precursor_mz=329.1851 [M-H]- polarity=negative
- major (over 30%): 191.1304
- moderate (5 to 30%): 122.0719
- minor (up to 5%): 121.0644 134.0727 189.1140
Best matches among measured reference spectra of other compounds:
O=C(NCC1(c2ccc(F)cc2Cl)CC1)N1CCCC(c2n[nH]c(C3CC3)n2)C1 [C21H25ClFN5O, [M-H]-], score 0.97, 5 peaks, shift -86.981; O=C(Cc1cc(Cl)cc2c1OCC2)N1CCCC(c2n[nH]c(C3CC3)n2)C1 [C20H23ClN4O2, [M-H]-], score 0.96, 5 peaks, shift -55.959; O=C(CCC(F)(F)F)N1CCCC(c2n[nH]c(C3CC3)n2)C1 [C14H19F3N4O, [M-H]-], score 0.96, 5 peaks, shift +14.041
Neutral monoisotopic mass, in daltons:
330.1917
Elemental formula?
C15H22N8O
Note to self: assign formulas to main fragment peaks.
191.1304 C10H15N4-, 122.0719 C6H8N3-
Structure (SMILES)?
Cn1cnc(CNC(=O)N2CCCC(c3n[nH]c(C4CC4)n3)C2)n1
Name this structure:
3-(5-cyclopropyl-1H-1,2,4-triazol-3-yl)-N-[(1-methyl-1H-1,2,4-triazol-3-yl)methyl]piperidine-1-carboxamide
MS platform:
Bruker timsTOF Pro 2
CE:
40 eV
Collision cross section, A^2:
176.4
